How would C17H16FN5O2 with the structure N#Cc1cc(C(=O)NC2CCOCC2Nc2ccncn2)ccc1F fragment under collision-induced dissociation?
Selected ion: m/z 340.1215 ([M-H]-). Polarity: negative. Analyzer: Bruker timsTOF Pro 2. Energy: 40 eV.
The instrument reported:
ProductMz: 74.0034 94.0410 100.0192 120.0258 146.0710 219.0887
Abundance: 101 200 620 999 27 396
label: - [C4H4N3-] [C7H2N-] [C7H3FN-] [C8H8N3-] [C10H11N4O2-]
CCS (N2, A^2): 180.9
